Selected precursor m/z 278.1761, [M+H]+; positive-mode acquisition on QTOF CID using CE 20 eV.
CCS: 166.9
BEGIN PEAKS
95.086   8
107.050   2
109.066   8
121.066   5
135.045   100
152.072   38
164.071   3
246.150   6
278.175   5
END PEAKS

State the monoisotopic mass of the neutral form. 277.1678. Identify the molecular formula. C16H23NO3. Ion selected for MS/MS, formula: C16H24NO3+. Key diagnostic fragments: 135.045 = methylenedioxybenzyl or methoxybenzoyl. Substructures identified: amide, methoxy, benzene ring. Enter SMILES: COCC1(CCNC(=O)c2cccc(OC)c2)CCC1.
